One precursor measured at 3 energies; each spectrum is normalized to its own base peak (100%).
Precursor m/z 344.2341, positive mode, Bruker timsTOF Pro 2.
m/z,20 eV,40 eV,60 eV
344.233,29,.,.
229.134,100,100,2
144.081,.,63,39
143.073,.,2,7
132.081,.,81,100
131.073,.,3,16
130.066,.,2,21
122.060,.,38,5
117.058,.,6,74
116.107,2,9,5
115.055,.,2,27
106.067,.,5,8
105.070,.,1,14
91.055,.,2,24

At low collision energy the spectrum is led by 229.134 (C14H17N2O+); at high energy, 132.081 (C9H10N+) takes over.
Determine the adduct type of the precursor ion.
[M+H]+
Fragment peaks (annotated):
229.134 C14H17N2O+, 144.081 C10H10N+, 132.081 C9H10N+, 131.073 C9H9N+, 130.066 C9H8N+, 122.060 C7H8NO+, 117.058 C8H7N+, 115.055 C9H7+
Determine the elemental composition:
C20H29N3O2
Structure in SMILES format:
C=CCN1CCC(Nc2ccccc2CN2CCC(CO)CC2)C1=O
